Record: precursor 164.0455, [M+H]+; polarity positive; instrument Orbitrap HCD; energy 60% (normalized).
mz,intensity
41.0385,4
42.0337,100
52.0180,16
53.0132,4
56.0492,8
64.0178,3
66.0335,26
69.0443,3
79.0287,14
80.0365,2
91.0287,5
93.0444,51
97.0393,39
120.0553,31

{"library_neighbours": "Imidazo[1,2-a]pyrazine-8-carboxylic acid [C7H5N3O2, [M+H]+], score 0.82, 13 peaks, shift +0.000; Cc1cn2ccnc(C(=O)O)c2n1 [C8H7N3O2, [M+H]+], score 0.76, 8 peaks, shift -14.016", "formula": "C7H5N3O2", "neutral_losses": "CO2 (carbon dioxide) to 120.0553", "smiles": "O=C(O)c1cnc2cccnn12"}
